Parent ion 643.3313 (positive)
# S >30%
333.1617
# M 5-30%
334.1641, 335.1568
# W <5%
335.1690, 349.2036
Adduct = [2M+Na]+
Formula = C16H26N2O2S
Rdbe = 5
Instrument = Bruker timsTOF Pro 2
Collision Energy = 40 eV
Ccs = 246.5
